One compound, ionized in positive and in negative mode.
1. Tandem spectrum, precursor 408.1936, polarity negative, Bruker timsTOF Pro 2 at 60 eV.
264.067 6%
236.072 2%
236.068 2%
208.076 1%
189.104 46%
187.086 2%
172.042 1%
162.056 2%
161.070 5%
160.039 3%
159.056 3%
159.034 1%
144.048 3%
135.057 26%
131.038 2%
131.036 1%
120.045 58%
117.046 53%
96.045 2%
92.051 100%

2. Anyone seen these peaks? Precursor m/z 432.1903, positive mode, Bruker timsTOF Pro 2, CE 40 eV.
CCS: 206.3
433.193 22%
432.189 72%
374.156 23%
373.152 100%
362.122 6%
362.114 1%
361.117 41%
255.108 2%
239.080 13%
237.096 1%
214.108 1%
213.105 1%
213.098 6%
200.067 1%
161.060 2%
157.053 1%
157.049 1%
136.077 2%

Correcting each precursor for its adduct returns 409.2009 from 408.1936 as [M-H]-, 409.2011 from 432.1903 as [M+Na]+.
Question: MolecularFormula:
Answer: C23H27N3O4
Question: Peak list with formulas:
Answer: from the [M+Na]+ precursor, 373.152 C21H22N2NaO3+, 361.117 C19H18N2NaO4+, 239.080 C12H12N2NaO2+
Question: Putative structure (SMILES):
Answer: c1cccc(NC(=O)CC(NC(C)=O)c2ccc(OC)cc2)c1C(=O)N1CCCC1
